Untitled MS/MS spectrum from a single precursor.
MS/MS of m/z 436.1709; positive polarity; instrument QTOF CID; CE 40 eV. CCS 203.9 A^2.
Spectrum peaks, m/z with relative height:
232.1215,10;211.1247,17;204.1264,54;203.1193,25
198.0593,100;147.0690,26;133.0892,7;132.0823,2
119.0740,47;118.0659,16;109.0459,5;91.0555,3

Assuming [M+H]+, what neutral mass results? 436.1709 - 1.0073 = 435.1636 Da.
Of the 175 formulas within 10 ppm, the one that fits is C21H26FN3O4S (+1.9 ppm, RDBE 10).
Identify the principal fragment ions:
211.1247 C11H16FN2O+, loss of C10H11NO3S
109.0459 C7H6F+, loss of C14H21N3O4S; fluorobenzyl
Observed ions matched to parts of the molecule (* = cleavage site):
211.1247 *N(CC)CC(=O)NCc1ccc(F)cc1
109.0459 *Cc1ccc(F)cc1
Spectrum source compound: CCN(CC(=O)NCc1ccc(F)cc1)C(=O)CN(c1ccccc1C)S(C)(=O)=O, C21H26FN3O4S.
